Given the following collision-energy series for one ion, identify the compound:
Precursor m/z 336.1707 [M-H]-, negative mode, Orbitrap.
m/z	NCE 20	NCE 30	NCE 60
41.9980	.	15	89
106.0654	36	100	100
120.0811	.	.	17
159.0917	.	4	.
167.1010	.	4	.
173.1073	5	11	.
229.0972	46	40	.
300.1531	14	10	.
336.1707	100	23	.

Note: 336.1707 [C20H22N3O2-] is the top peak at low CE, replaced by 106.0654 [C7H8N-] once the energy is high.
FORMULA: C20H23N3O2
SMILES: Cc1ccc(N2CCC(NC(=O)Nc3ccccc3C)C2=O)cc1C
NAME: 3-[1-(3,4-DIMETHYLPHENYL)-2-OXOPYRROLIDIN-3-YL]-1-(2-METHYLPHENYL)UREA
